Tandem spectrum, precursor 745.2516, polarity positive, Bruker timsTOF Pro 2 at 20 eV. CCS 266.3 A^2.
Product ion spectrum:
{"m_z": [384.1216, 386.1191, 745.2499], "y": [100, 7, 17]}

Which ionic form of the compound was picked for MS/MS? [2M+Na]+
So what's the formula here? C17H20ClN5O2
Sum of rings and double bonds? 10
